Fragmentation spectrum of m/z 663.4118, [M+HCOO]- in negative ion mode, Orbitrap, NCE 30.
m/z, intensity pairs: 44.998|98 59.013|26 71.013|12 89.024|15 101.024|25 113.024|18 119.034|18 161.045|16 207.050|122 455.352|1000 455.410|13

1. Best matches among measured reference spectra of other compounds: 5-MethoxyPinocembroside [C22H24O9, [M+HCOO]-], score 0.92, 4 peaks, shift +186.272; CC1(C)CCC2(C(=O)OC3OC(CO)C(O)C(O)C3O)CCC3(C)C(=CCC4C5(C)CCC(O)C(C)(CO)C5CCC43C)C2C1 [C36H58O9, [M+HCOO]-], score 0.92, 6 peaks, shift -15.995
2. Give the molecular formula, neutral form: C36H58O8
3. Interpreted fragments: 455.352 C30H47O3-, 207.050 C7H11O7-, 44.998 CHO2-
4. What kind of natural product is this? Terpenoids; Triterpenoids; Oleanane triterpenoids
5. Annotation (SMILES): CC1(C)CCC2(C(=O)OC3OC(CO)C(O)C(O)C3O)CCC3(C)C(=CCC4C5(C)CCC(O)C(C)(C)C5CCC43C)C2C1
6. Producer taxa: Panax japonicus, Hemsleya macrosperma, Hemsleya graciliflora and others
